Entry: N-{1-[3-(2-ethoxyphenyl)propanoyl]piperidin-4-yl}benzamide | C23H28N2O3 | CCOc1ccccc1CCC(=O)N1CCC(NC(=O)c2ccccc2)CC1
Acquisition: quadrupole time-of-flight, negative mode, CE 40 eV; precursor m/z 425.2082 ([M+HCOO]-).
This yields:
146.061 8 C9H8NO-
203.120 100 C12H15N2O-
379.201 12 C23H27N2O3-
